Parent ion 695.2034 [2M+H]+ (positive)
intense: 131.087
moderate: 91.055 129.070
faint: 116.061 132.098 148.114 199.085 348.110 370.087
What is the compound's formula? C18H18FNO3S. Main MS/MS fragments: 129.070 C10H9+, 116.061 C9H8+. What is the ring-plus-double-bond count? 10. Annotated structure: O=C(CS(=O)(=O)c1ccccc1F)NC(c1ccccc1)C1CC1. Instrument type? Bruker timsTOF Pro 2. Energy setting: 60 eV. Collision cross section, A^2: 251.4.
